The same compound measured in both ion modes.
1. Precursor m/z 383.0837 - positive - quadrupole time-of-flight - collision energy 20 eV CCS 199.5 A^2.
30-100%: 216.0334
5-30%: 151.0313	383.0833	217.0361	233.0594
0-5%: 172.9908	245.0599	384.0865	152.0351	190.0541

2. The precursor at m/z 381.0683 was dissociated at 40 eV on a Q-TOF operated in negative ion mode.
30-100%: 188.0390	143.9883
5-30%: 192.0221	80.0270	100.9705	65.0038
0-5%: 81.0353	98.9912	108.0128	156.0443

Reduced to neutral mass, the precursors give 382.0764 from 383.0837 as [M+H]+; 382.0756 from 381.0683 as [M-H]-.
Q: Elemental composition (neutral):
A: C17H19ClN2O4S
Q: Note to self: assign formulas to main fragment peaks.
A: from the [M+H]+ precursor, 216.0334 C8H10NO4S+, 151.0313 C9H8Cl+
Q: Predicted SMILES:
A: Cc1oc(C(=O)NC2CC2c2cccc(Cl)c2)cc1S(=O)(=O)N(C)C
